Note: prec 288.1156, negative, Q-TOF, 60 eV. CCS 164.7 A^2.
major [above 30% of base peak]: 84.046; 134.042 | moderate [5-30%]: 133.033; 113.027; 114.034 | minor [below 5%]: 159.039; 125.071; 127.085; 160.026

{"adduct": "[M-H]-", "precursor_ion": "C15H15FN3O2-", "formula": "C15H16FN3O2", "rdbe": "9", "smiles": "CNC(=O)C1CCN(C(=O)c2c[nH]c3cccc(F)c23)C1"}
